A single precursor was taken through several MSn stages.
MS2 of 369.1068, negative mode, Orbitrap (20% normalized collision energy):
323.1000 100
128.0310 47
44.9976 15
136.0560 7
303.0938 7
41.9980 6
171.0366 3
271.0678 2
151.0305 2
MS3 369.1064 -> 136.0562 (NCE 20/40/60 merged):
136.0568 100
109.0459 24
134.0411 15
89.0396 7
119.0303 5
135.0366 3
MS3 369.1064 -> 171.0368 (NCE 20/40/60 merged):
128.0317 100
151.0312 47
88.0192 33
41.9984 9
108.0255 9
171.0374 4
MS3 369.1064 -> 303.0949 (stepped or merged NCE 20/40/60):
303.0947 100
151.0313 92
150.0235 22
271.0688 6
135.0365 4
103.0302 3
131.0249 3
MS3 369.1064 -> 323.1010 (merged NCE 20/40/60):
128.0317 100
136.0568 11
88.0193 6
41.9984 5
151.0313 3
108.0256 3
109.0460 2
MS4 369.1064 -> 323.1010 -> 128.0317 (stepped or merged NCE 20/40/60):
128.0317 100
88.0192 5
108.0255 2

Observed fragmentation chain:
C17H16F3N2O4- -(C9H9F2NO4)-> C8H7FN-
C17H16F3N2O4- -(C7H12F2O4)-> C10H4FN2-
C17H16F3N2O4- -(CH3FO2)-> C16H13F2N2O2-
C17H16F3N2O4- -(CH2O2)-> C16H14F3N2O2- -(C10H10FNO2)-> C6H4F2N-
1. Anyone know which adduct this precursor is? [M+HCOO]-
2. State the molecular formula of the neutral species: C16H15F3N2O2
3. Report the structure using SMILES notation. COC(CNC(=O)Nc1c(F)cccc1F)c1cccc(F)c1
